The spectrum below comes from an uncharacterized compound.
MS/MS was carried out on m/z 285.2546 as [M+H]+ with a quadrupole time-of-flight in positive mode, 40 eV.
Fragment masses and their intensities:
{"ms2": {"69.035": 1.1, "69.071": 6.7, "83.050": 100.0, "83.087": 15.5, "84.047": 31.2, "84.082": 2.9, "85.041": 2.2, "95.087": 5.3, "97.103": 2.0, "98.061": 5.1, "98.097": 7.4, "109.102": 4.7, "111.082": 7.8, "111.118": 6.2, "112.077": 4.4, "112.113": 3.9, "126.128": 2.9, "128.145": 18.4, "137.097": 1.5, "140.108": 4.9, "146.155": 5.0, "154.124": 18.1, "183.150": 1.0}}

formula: C16H32N2O2
groups: alcohol, urea
smiles: CC(C)CC(CCO)CNC(=O)N1CC(C)(C)C1(C)C
